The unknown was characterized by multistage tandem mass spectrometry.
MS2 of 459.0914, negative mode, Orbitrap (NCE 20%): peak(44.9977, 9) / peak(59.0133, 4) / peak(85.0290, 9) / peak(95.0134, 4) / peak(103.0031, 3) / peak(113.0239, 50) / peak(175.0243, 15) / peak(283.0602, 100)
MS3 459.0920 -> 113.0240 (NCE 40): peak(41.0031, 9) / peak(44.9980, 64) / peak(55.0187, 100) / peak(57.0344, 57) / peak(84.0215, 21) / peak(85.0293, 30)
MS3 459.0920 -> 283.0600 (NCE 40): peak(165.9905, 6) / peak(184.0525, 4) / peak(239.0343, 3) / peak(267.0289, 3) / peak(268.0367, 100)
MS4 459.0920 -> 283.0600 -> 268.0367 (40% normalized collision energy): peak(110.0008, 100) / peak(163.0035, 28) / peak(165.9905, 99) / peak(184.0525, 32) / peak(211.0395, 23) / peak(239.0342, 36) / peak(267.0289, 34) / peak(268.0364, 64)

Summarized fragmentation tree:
C22H19O11- -(C17H14O8)-> C5H5O3-
C22H19O11- -(C6H8O6)-> C16H11O5- -(CH3)-> C15H8O5-
Question: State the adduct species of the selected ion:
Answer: [M-H]-
Question: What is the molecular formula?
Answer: C22H20O11
Question: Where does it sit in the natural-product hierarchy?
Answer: Shikimates and Phenylpropanoids; Flavonoids; Flavones
Question: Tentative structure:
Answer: c1(OC)c(OC2OC(C(=O)O)C(O)C(O)C2O)cc2oc(-c3ccccc3)cc(=O)c2c1O
Question: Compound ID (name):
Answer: oroxylin A glucuronide
